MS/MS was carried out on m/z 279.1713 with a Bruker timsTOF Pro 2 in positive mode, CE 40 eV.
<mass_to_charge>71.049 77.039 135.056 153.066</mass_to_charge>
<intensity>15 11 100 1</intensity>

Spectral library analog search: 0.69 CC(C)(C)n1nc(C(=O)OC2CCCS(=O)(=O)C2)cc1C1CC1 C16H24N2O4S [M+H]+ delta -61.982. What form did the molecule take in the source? [M+H]+. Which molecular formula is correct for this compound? C15H22N2O3. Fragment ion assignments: 135.056 C7H7N2O+; 71.049 C4H7O+. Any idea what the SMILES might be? CC(C)(C)n1nc(C(=O)OC2CCOC2)cc1C1CC1.
